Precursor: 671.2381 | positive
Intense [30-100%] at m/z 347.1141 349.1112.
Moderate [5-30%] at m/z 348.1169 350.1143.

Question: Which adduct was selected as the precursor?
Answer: [2M+Na]+
Question: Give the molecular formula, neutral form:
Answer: C16H21ClN2O3
Question: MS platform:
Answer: Bruker timsTOF Pro 2
Question: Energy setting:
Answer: 20 eV
Question: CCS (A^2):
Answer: 244.7
